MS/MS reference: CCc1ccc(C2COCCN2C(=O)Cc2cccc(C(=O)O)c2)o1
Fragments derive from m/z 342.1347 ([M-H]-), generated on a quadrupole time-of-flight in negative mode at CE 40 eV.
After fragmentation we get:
137.0612 100 C8H9O2-
81.0349 81 C5H5O-
91.0552 32 C7H7-
93.0348 31 C6H5O-
109.0661 23 C7H9O-
95.0499 13 C6H7O-
121.0289 10 C7H5O2-
119.0502 9 C8H7O-
122.0374 8 C7H6O2-
117.0345 8 C8H5O-
107.0505 7 C7H7O-
108.0216 6 C6H4O2-
80.0268 6 C5H4O-
135.0460 6 C8H7O2-
68.9983 6 C3HO2-
180.1039 5 C10H14NO2-
161.0251 4 C9H5O3-
111.0461 4 C6H7O2-
136.0533 3 C8H8O2-
83.0502 2 C5H7O-
CCS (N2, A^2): 187.1
